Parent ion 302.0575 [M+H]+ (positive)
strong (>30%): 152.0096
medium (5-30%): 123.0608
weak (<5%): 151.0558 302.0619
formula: C12H10F3N3OS
fragments: 123.0608 C8H8F+
smiles: O=C(CCc1ccccc1F)Nc1nnc(C(F)F)s1
instrument: Bruker timsTOF Pro 2
collision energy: 20 eV
ccs: 158.6
